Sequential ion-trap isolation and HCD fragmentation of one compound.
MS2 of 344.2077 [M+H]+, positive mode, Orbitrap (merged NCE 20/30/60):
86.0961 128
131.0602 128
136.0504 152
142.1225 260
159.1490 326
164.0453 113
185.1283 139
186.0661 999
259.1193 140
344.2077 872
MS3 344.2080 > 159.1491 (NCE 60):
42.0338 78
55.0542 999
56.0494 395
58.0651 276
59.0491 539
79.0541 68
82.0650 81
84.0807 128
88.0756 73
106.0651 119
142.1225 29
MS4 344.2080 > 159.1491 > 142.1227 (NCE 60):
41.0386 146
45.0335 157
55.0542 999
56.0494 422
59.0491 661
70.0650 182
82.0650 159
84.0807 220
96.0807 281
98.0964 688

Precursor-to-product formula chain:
C18H26N5O2+ -(C10H7N3O)-> C8H19N2O+ -(H3N)-> C8H16NO+
1. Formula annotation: C18H25N5O2
2. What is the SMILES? COCCN1CCC(NC(=O)c2cnn(-c3ccccc3)c2N)CC1
